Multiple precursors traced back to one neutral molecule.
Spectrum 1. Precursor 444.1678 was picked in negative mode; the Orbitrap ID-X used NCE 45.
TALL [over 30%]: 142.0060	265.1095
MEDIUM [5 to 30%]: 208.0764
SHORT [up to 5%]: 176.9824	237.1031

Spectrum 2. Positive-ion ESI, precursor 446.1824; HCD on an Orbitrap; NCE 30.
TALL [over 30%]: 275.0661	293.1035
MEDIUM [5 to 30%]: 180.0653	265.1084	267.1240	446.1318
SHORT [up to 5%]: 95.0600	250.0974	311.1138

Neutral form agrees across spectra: 445.1751 from 444.1678 as [M-H]-, 445.1751 from 446.1824 as [M+H]+.
Question: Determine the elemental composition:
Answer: C24H23N5O4
Question: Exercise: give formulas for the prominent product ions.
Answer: from the [M+H]+ precursor, 293.1035 C16H13N4O2+, 267.1240 C15H15N4O+, 265.1084 C15H13N4O+, 250.0974 C15H12N3O+, 180.0653 C9H10NO3+
Question: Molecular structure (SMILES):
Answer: COc1cc(NC(=O)N2CCc3c(nc4cc(-c5ccccc5)[nH]n4c3=O)C2)cc(OC)c1
